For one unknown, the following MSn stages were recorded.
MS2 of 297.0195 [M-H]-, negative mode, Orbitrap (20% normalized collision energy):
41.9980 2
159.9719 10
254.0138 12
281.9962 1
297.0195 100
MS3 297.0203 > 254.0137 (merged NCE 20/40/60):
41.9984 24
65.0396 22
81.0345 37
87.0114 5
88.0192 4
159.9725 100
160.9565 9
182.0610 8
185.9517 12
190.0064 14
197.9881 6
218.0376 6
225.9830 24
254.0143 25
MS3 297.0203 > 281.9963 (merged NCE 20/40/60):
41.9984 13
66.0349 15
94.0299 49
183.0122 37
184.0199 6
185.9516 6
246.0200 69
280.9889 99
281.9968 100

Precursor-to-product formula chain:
C13H11Cl2N2O2- -(CHNO)-> C12H10Cl2NO-
C13H11Cl2N2O2- -(CH3)-> C12H8Cl2N2O2-
Formula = C13H12Cl2N2O2
Smiles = c1(N2C(=O)NC(C)(C3CC3)C2=O)cc(Cl)cc(Cl)c1
